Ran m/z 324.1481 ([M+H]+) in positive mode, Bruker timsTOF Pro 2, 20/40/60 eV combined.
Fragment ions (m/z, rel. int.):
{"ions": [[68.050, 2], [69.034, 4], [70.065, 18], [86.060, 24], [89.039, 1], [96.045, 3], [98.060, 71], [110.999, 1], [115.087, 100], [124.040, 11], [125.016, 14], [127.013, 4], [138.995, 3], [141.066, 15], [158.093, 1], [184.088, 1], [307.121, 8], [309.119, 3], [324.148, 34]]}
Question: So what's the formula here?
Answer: C16H22ClN3O2
Question: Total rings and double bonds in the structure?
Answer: 7
Question: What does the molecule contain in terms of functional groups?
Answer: amide; urea; benzene ring; pyrrolidine; aryl chloride
Question: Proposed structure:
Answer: C(N)(=O)C1CCN(C(=O)NCC(C)(C)c2ccccc2Cl)C1
Question: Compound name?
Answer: N1-[2-(2-chlorophenyl)-2-methylpropyl]pyrrolidine-1,3-dicarboxamide
